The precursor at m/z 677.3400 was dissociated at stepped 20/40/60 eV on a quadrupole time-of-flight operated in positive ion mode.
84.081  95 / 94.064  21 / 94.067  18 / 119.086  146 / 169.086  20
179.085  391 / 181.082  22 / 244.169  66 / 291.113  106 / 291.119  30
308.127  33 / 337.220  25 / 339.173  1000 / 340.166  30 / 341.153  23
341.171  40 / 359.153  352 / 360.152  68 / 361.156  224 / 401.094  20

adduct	[2M+H]+
formula	C17H26N2O3S
fragments	339.173 C17H27N2O3S+, 244.169 C16H22NO+, 179.085 C6H15N2O2S+, 119.086 C9H11+, 84.081 C5H10N+
smiles	CNS(=O)(=O)C1CCCN(C(=O)CCc2ccc(C)cc2C)C1
name	1-[3-(2,4-dimethylphenyl)propanoyl]-N-methylpiperidine-3-sulfonamide
